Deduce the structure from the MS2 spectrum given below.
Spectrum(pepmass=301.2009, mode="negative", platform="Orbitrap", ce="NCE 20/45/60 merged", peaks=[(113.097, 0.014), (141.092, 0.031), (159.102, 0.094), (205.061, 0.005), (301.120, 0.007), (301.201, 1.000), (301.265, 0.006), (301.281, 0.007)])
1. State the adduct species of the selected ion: [M-H]-
2. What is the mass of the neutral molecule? 302.2093
3. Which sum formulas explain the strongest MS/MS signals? 159.102 C8H15O3-, 141.092 C8H13O2-
4. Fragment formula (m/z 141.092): C8H13O2-
5. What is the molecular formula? C16H30O5
6. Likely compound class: Lipids and lipid-like molecules > Fatty Acyls > Fatty acids and conjugates
7. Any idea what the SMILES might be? CC(C)(CCCCOCCCCC(C)(C)C(=O)O)C(=O)O
8. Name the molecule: Gemcabene
